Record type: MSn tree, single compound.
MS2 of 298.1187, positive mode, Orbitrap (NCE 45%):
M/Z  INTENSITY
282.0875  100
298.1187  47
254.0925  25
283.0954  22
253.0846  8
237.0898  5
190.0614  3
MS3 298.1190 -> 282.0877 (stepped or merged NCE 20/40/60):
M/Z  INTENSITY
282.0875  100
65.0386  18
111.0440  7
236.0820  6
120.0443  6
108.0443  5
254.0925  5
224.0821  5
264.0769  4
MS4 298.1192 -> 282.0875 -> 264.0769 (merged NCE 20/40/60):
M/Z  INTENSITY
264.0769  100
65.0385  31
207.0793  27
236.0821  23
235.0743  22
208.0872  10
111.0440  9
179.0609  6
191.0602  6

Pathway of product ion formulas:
C16H16N3O3+ -(CH4)-> C15H12N3O3+ -(H2O)-> C15H10N3O2+
adduct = [M+H]+
formula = C16H15N3O3
smiles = c1(Nc2ccc(O)cc2)ncnc2cc(OC)c(OC)cc12
name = JANEX-1
